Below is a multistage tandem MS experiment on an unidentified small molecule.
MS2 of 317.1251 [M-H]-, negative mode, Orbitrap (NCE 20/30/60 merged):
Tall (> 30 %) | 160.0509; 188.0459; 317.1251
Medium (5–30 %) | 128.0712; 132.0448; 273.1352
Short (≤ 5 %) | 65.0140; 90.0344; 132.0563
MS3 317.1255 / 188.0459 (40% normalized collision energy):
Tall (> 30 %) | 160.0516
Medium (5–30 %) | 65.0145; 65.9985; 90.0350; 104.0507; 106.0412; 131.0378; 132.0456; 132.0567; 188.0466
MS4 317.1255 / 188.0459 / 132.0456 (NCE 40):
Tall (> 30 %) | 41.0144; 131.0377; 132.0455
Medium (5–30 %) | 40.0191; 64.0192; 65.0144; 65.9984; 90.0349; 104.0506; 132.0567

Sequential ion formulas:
C15H17N4O4-, minus C6H11NO2 gives C9H6N3O2-, minus CN2O gives C8H6NO-
Give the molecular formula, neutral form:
C15H18N4O4
2D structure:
Cc1nc2cc[nH]n2c(=O)c1CC(=O)N1CCCC(C(=O)O)C1
